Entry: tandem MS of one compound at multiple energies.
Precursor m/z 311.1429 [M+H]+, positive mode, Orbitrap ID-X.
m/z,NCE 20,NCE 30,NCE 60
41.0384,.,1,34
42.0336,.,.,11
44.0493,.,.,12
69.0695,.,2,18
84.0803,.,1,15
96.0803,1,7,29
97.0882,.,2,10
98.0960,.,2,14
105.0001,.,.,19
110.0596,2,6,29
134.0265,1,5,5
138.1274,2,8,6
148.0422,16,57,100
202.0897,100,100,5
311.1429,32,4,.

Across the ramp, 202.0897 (C9H16NO2S+) is the base peak at the low end and 148.0422 (C5H10NO2S+) at the high end.
FORMULA: C15H22N2O3S
SMILES: Cc1cccc(OCC2CCCN(S(=O)(=O)C3CC3)C2)n1
